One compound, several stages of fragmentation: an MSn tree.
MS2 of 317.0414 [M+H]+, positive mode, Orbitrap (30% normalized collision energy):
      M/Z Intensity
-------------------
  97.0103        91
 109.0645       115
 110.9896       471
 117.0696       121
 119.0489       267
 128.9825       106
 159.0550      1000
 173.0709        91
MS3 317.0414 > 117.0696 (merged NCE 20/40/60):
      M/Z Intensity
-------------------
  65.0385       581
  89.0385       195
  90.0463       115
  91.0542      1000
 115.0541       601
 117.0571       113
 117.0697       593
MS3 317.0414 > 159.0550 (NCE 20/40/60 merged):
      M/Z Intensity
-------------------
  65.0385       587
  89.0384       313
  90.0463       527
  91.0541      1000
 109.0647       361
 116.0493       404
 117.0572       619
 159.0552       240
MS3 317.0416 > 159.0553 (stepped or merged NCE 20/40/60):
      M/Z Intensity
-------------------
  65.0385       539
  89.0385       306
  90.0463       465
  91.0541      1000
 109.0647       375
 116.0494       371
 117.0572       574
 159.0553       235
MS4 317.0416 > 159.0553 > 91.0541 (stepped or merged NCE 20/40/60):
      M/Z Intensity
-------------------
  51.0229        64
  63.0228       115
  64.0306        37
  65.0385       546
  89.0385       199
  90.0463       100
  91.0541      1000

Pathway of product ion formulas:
C15H13N2O2S2+ -(C6H6OS2)-> C9H7N2O+ -(C2N2O)-> C7H7+
Empirical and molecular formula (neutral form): C15H12N2O2S2. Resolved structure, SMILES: Cc1cccc(-c2nnc(SCC(=O)c3cccs3)o2)c1.
